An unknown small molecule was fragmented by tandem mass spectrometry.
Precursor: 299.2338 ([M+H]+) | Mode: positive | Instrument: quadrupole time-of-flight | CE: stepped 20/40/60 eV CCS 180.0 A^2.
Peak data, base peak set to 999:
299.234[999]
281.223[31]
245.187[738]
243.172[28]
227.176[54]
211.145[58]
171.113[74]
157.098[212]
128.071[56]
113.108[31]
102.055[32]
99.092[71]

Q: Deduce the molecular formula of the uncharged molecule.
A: C16H30N2O3
Q: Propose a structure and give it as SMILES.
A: CC(C)(C)C(O)CN1CCN(C(=O)COCC2CC2)CC1
